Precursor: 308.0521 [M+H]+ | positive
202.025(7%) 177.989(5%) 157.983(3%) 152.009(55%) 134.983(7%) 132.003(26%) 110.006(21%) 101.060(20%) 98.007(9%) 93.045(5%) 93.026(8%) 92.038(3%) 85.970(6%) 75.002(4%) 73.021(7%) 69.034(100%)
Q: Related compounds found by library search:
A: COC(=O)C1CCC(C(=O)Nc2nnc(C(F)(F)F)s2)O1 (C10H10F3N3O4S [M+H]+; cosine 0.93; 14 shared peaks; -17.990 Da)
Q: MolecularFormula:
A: C10H11F2N3O4S
Q: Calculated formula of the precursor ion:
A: C10H12F2N3O4S+
Q: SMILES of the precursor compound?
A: COC(=O)C1CCC(C(=O)Nc2nnc(C(F)F)s2)O1
Q: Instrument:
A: Bruker timsTOF Pro 2
Q: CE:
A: 60 eV
Q: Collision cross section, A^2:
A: 160.1
